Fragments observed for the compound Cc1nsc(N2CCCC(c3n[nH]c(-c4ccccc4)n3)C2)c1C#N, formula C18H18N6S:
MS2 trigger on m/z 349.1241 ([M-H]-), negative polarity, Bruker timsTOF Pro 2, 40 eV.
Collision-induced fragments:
abundant (over 30%): [138.013 [C5H4N3S-]	157.064 [C9H7N3-]	198.104 [C12H12N3-]	349.126 [C18H17N6S-]]
less abundant (5 to 30%): [65.015 [C3HN2-]	81.976	151.020 [C6H5N3S-]	183.080 [C11H9N3-]	210.103 [C13H12N3-]	225.115 [C13H13N4-]	306.070 [C15H10N6S-]	333.093 [C17H13N6S-]]
CCS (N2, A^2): 191.1
